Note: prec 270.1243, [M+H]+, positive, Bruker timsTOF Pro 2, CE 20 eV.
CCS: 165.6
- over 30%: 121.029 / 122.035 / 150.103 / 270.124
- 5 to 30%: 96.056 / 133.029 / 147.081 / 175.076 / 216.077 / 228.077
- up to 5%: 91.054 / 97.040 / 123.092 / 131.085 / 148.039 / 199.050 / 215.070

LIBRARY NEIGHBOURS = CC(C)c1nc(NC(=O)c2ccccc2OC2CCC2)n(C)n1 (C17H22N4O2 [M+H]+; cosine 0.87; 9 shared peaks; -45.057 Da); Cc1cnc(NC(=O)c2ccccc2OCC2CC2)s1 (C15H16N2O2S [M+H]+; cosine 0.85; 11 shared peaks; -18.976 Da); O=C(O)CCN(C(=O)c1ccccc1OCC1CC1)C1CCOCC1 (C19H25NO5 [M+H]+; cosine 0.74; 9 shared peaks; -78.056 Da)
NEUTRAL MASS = 269.1164
CANDIDATE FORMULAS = C15H15N3O2 (+2.2 ppm), C12H19ClF3N (+4.5 ppm), C10H16ClN7 (+5.4 ppm), C10H15F4N3O (+7.1 ppm); 18 CHNOPSFCl formulas within 10 ppm
FORMULA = C15H15N3O2
FRAGMENTS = 216.077 C11H10N3O2+; 122.035 C5H4N3O+; 121.029 C7H5O2+
SMILES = O=C(Nc1cnccn1)c1ccccc1OCC1CC1
